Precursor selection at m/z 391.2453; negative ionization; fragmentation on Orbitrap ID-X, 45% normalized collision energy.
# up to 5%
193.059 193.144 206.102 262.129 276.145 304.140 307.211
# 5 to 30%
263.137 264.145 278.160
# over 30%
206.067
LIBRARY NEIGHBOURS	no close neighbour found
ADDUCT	[M-H]-
NEUTRAL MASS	392.2536
CANDIDATE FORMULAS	C13H33N10O2P (0.0 ppm), C14H33ClN10O (-0.4 ppm), C19H40N2O2S2 (-1.4 ppm), C19H32N6O3 (-2.6 ppm); 17 CHNOPSFCl formulas within 5 ppm
FORMULA	C19H32N6O3
CLASS	Organoheterocyclic compounds > Imidazopyrimidines > Purines and purine derivatives
GROUPS	amide, imidazole, pyrimidine
SMILES	CC(C)CCNC(=O)Cn1c(NCCC(C)C)nc2c1c(=O)n(C)c(=O)n2C
